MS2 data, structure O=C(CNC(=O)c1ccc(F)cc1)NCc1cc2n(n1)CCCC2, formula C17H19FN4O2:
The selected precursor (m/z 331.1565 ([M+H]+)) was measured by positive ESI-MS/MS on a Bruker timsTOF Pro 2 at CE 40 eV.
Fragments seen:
135.092 : 100% C8H11N2+
123.025 : 14% C7H4FO+
Collision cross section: 176.0
